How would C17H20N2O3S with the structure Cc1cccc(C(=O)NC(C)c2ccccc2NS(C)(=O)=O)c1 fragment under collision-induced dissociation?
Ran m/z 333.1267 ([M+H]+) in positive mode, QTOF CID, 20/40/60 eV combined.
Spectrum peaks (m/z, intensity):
strong (>30%): 119.0715
medium (5-30%): 91.0550 118.0658 136.0763 198.0589
weak (<5%): 104.0503
Ion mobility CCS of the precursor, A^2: 178.7
